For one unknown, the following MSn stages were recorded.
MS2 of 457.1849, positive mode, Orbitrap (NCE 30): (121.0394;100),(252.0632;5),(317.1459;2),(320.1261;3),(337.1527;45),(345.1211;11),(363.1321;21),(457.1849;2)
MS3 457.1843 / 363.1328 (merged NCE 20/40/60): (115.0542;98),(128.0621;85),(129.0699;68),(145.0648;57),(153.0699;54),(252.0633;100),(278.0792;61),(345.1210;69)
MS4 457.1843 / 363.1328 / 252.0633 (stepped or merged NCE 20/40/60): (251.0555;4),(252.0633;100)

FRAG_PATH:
C24H24F3N4O2+, minus C5H6N2 gives C19H18F3N2O2+, minus C6H9NO gives C13H9F3NO+
Q: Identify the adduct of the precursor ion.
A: [M+H]+
Q: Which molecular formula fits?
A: C24H23F3N4O2
Q: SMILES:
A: O=C(Nc1cccnc1)N1CCC(Cc2cccc(Oc3ccc(C(F)(F)F)cn3)c2)CC1
